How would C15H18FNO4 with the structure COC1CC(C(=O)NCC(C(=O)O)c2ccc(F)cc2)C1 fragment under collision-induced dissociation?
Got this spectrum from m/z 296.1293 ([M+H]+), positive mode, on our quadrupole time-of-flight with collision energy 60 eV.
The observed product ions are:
71.0494=8,
75.0242=4,
77.0388=12,
81.0336=8,
85.0644=4,
91.0547=7,
95.0298=6,
97.0454=42,
101.0392=48,
103.0557=4,
109.0456=50,
118.0641=6,
119.0292=5,
121.0459=44,
125.0408=7,
126.0346=21,
136.0565=6,
138.0730=6,
146.0415=100,
154.0395=5
Collision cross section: 163.1
